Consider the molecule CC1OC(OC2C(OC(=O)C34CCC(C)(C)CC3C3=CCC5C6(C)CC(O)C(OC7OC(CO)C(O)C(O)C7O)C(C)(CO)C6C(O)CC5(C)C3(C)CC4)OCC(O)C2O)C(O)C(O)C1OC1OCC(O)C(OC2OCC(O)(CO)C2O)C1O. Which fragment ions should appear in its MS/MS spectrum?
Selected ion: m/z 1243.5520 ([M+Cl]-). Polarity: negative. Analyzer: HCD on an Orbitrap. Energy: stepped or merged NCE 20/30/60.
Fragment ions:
mass=71.013;height=67 C3H3O2-
mass=85.029;height=100 C4H5O2-
mass=113.024;height=61 C5H5O3-
mass=131.035;height=60 C5H7O4-
mass=469.155;height=78 C18H29O14-
